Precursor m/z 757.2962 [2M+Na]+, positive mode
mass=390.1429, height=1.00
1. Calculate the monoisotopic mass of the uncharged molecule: 367.1532
2. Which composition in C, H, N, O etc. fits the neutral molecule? C20H21N3O4
3. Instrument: Bruker timsTOF Pro 2
4. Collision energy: stepped 20/40/60 eV
5. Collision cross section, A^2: 282.6
